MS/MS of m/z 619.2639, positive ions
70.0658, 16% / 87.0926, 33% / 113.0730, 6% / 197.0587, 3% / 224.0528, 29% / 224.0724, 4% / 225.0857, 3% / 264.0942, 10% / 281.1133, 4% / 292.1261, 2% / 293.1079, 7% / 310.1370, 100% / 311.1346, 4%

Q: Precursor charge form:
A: [2M+H]+
Q: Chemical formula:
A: C15H17F2N3O2
Q: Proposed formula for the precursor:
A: C30H35F4N6O4+
Q: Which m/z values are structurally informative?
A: 70.0658 = pyrrolinium (proline/pyrrolidine immonium)
Q: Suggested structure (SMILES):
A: C1C(N)CCN1C(=O)C1CCN(c2ccc(F)c(F)c2)C1=O
Q: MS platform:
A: Bruker timsTOF Pro 2
Q: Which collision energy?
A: 60 eV
Q: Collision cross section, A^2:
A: 230.9
